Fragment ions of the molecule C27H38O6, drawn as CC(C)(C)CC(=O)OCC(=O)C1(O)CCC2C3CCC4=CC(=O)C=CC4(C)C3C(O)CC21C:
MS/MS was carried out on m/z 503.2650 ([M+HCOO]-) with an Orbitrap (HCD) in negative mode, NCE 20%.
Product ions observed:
44.998: 19 [CHO2-], 115.076: 100 [C6H11O2-], 329.174: 5 [C20H25O4-], 457.258: 5 [C27H37O6-]
